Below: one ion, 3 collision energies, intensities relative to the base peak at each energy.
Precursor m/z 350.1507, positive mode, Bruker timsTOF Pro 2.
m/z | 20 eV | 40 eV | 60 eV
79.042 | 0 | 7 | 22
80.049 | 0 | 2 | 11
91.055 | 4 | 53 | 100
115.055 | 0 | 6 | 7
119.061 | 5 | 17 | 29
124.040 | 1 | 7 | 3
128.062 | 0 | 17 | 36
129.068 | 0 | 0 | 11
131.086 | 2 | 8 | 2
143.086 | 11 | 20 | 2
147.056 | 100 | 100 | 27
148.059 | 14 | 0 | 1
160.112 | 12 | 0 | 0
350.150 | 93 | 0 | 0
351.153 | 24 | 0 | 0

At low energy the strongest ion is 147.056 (C8H7N2O+), but at high energy 91.055 (C7H7+) outgrows it.
ADDUCT	[M+H]+
FRAGMENTS	160.112 C11H14N+; 147.056 C8H7N2O+; 143.086 C11H11+; 128.062 C10H8+; 119.061 C7H7N2+; 91.055 C7H7+; 80.049 C5H6N+; 79.042 C5H5N+
FORMULA	C20H19N3O3
SMILES	C(O)C1(c2ccccc2)CCN(C(=O)c2cc(-c3ccncc3)on2)C1
NAME	{3-phenyl-1-[5-(pyridin-4-yl)-1,2-oxazole-3-carbonyl]pyrrolidin-3-yl}methanol
